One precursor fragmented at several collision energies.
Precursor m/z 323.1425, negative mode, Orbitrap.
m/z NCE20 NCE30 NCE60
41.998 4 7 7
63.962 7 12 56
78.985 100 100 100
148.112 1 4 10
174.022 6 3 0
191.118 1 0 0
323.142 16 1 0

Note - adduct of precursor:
[M-H]-
For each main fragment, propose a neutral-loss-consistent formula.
78.985 CH3O2S-, 63.962 O2S-
Give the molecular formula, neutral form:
C16H24N2O3S
Any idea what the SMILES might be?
C1C(S(C)(=O)=O)CCN1C(=O)Nc1ccc(C(C)(C)C)cc1
